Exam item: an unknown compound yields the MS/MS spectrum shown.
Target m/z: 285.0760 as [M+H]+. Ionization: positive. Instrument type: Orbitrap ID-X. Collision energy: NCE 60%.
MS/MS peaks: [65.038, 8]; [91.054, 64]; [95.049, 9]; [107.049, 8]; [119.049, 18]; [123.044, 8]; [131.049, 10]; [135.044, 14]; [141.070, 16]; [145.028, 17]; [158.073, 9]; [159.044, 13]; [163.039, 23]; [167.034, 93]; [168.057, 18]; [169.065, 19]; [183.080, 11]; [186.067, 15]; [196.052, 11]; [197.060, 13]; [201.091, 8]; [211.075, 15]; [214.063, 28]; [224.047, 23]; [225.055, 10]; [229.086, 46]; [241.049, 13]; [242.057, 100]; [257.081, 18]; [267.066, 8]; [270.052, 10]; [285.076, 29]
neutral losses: CO (carbon monoxide) to 257.081
formula: C16H12O5
smiles: COc1cc(O)c2c(=O)c(-c3ccc(O)cc3)coc2c1
name: Prunetin
